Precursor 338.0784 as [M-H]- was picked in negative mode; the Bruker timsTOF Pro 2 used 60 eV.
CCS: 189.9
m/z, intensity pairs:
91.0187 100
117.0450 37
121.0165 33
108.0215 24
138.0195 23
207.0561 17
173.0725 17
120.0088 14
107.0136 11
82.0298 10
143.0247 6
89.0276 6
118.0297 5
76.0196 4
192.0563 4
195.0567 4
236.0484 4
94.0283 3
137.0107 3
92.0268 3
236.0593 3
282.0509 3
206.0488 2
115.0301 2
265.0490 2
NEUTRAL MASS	339.0855
PRECURSOR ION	C17H12N3O5-
FRAGMENTS	207.0561 C13H7N2O-, 173.0725 C10H9N2O-, 138.0195 C6H4NO3-, 121.0165 C6H3NO2-, 120.0088 C6H2NO2-, 107.0136 C6H3O2-, 91.0187 C6H3O-, 82.0298 C4H4NO-
FORMULA	C17H13N3O5
RDBE	13
GROUPS	amide, phenol, nitro, benzene ring
SMILES	Cc1cnc(-c2cccc(NC(=O)c3ccc([N+](=O)[O-])c(O)c3)c2)o1
